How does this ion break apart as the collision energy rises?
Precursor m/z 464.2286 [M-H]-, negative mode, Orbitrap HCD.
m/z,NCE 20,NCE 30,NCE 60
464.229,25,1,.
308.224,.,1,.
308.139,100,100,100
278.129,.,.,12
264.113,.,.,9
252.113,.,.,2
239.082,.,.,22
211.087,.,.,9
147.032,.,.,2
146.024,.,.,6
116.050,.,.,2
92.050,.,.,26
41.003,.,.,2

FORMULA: C25H31N5O4
SMILES: N(C(=O)NCCN1CCOCC1)c1ccc(C(=O)C=Cc2cccc(N3CCOCC3)n2)cc1
